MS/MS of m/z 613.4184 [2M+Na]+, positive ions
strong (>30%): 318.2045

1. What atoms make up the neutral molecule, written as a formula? C17H29NO3
2. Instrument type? Bruker timsTOF Pro 2
3. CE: 20/40/60 eV combined
4. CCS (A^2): 242.8
